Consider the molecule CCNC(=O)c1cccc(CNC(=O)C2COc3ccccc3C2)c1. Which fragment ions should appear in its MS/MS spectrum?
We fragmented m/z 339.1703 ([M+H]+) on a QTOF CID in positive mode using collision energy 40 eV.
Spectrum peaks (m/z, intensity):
- S [over 30%]: 119.050 [C8H7O+]
- M [5 to 30%]: 91.055 [C7H7+]	105.070 [C8H9+]	133.065 [C9H9O+]	134.061 [C8H8NO+]	162.092 [C10H12NO+]	195.081	294.113 [C18H16NO3+]
Ion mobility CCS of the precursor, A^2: 176.7
